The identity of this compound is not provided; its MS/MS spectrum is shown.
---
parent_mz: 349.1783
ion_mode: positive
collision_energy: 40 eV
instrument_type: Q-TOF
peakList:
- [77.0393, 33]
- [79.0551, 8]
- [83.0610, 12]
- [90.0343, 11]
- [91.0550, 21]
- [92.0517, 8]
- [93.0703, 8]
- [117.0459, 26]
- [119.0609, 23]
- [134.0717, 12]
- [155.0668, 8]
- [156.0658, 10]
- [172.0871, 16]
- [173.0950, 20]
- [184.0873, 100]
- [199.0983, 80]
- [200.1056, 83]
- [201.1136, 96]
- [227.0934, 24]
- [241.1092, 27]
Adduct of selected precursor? [M+H]+
From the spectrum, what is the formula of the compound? C19H20N6O
Which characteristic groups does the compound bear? amide, benzene ring, alkyne
Write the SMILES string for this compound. C#CCCC1(CCC(=O)Nc2cccc(-c3nc(C4CC4)n[nH]3)c2)N=N1
